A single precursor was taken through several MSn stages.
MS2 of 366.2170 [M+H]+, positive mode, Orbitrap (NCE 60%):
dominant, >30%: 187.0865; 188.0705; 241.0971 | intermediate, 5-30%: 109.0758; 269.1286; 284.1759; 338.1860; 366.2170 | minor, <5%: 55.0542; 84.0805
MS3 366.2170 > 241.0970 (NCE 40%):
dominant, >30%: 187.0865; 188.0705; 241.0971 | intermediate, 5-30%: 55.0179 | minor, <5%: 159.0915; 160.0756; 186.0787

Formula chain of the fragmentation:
C22H28N3O2+ -(C8H15N)-> C14H13N2O2+
So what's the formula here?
C22H27N3O2
Report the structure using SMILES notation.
Cc1ccc2c(C(=O)N3CCCCCC3)cc(NC(=O)C3CCC3)cc2n1
Compound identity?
N-[5-(AZEPANE-1-CARBONYL)-2-METHYLQUINOLIN-7-YL]CYCLOBUTANECARBOXAMIDE
